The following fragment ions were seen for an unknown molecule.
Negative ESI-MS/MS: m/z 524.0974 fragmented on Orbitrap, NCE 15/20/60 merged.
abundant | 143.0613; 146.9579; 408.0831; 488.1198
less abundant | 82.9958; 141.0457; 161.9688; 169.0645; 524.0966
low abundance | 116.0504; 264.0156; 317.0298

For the [M+Cl]- case the neutral comes to 524.0974 - 34.9694 = 489.1280 Da.
Filtering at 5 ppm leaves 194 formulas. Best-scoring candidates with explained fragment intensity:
C18H26ClFN7O2PS +0.2 ppm, 99%
C13H23F3N9O4PS -0.7 ppm, 99%
C19H25ClF5N3O2S +0.8 ppm, 95%
C25H23N5O2S2 -2.7 ppm, 100%
Consensus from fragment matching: C25H23N5O2S2 (-2.7 ppm error, RDBE 17).
Given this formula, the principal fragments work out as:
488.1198 C25H22N5O2S2-, loss of hydrogen chloride (ClH)
146.9579 C4H3O2S2-, loss of C21H20ClN5
143.0613 C9H7N2-, loss of C16H16ClN3O2S2
141.0457 C9H5N2-, loss of C16H18ClN3O2S2
82.9958 C4H3S-, loss of C21H20ClN5O2S
Each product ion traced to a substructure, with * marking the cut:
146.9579 *S(=O)(=O)c1cccs1
82.9958 *c1cccs1
What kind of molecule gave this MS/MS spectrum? Organoheterocyclic compounds > Benzodiazepines > 1,4-benzodiazepines
Our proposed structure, N#Cc1ccc2c(c1)CN(S(=O)(=O)c1cccs1)C(Cc1ccccc1)CN2Cc1cnc[nH]1, matches the formula C25H23N5O2S2.
